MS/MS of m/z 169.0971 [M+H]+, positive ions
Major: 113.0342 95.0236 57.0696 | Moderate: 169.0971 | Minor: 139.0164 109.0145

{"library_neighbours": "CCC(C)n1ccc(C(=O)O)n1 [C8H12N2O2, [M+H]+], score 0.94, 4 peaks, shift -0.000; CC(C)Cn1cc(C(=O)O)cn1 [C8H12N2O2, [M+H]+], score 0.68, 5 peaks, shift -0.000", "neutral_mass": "168.0899", "candidate_formulas": "C8H12N2O2 (-0.3 ppm)", "formula": "C8H12N2O2", "neutral_losses": "C4H8 (butene) to 113.0342", "name": "1-ISOBUTYL-1H-PYRAZOLE-5-CARBOXYLIC ACID", "smiles": "CC(C)Cn1nccc1C(=O)O", "instrument": "Orbitrap ID-X", "collision_energy": "NCE 20%"}
